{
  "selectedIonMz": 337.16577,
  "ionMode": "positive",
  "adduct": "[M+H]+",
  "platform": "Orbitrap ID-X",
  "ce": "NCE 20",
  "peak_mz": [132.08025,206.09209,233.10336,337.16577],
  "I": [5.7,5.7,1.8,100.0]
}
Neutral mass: 336.1586
Proposed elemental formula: C19H20N4O2
What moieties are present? benzene ring, pyridine, pyrimidine
Structure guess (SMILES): Cc1cnc2c(c1N1CCc3ccccc3C1)c(=O)n(C)c(=O)n2C
